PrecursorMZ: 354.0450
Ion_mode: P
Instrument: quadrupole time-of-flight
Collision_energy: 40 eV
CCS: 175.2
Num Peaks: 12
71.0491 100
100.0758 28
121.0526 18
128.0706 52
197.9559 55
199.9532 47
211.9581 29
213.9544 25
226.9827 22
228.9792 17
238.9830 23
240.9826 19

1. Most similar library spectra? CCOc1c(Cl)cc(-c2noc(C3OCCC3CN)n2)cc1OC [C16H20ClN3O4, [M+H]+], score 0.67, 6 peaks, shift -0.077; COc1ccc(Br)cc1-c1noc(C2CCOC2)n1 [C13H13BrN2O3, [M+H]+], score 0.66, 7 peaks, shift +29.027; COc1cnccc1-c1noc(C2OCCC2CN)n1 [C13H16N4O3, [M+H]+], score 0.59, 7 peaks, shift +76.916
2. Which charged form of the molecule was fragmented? [M+H]+
3. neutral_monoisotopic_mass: 353.0375
4. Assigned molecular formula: C14H16BrN3O3
5. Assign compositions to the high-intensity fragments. 238.9830 C9H8BrN2O+; 226.9827 C8H8BrN2O+; 211.9581 C7H5BrN2O+; 100.0758 C5H10NO+; 71.0491 C4H7O+
6. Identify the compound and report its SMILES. COc1ccc(Br)cc1-c1noc(C2OCCC2CN)n1
